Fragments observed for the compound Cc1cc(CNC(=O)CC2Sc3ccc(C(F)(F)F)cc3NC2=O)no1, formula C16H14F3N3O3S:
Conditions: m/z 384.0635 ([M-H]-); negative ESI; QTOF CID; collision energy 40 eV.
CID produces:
Peak m/z,norm. int.
144.995,23
172.006,6
191.005,11
192.010,100
Ion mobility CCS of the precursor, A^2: 182.2
